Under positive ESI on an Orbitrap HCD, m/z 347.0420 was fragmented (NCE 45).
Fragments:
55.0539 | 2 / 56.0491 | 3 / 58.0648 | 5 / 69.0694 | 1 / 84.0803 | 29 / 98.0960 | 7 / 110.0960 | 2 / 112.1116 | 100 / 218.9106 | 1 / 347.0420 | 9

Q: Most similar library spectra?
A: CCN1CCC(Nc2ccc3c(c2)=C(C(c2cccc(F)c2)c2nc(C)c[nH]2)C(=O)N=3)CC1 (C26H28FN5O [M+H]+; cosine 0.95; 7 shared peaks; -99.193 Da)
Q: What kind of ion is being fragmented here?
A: [M+H]+
Q: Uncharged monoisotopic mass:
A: 346.0351
Q: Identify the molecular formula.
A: C13H19BrN2O2S
Q: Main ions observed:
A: 112.1116 C7H14N+, 98.0960 C6H12N+, 84.0803 C5H10N+, 58.0648 C3H8N+
Q: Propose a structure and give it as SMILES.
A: S(=O)(=O)(NCC1CCCN1CC)c1ccc(Br)cc1
